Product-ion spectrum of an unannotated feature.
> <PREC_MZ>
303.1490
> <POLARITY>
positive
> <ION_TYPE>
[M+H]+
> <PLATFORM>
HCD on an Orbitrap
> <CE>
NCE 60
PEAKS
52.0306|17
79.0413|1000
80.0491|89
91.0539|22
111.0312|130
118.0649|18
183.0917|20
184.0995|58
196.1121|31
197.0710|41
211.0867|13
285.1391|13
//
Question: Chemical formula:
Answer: C20H18N2O
Question: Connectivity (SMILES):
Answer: Cc1ccc(N(Cc2ccccc2)C(=O)c2ccncc2)cc1
Question: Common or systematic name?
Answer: N-benzyl-N-(4-methylphenyl)pyridine-4-carboxamide
